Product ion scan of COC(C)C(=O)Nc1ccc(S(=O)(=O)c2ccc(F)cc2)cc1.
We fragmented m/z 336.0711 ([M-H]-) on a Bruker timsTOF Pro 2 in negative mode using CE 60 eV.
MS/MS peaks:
90.0351   3% C6H4N-
91.0430   21% C6H5N-
95.0302   74% C6H4F-
107.0376   40%
108.0209   3%
111.0249   5%
118.0303   100% C7H4NO-
134.0245   8%
144.0459   12% C9H6NO-
145.0536   55% C9H7NO-
155.0047   17% C6H5NO2S-
158.9923   33% C6H4FO2S-
177.0799   7% C10H11NO2-
181.9917   8% C7H4NO3S-
186.0728   7%
250.0340   19% C12H9FNO2S-
Ion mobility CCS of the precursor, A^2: 180.3
